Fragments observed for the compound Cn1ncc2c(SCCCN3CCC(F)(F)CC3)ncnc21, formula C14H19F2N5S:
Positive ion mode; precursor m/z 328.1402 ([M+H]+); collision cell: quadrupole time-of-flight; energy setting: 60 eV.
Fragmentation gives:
abundant [30-100%]:
134.0783 [C6H10F2N+]
less abundant [5-30%]:
114.0721 [C6H9FN+] / 133.0516 [C6H5N4+] / 162.1097 [C8H14F2N+] / 166.0316 [C6H6N4S+] / 179.0393 [C7H7N4S+]
low abundance [0-5%]:
73.0459 [C4H6F+] / 167.0394 [C6H7N4S+] / 207.0709 [C9H11N4S+]
